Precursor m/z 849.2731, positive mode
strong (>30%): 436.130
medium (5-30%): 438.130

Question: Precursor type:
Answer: [2M+Na]+
Question: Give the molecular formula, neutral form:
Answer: C21H23N3O4S
Question: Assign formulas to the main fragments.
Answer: 436.130 C21H23N3NaO4S+
Question: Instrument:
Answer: Bruker timsTOF Pro 2
Question: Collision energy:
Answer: 20 eV
Question: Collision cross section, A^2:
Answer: 275.6
